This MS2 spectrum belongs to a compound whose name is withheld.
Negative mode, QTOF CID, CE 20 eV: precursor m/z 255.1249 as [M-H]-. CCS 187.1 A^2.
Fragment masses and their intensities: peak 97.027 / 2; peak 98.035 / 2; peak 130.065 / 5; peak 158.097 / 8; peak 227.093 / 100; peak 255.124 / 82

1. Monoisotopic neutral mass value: 256.1324
2. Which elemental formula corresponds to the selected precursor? C14H15N4O-
3. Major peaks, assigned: 227.093 C12H11N4O-, 158.097 C11H12N-, 130.065 C9H8N-
4. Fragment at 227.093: C12H11N4O-
5. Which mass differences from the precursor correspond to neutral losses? C2H4 (ethylene) to 227.093
6. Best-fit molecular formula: C14H16N4O
7. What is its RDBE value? 9
8. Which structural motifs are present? aniline nitrogen, benzene ring
9. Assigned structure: O=c1nc(CN2CC3(CCC3)c3ccccc32)[nH][nH]1
10. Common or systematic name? 5-({1',2'-dihydrospiro[cyclobutane-1,3'-indol]-1'-yl}methyl)-2,3-dihydro-1H-1,2,4-triazol-3-one
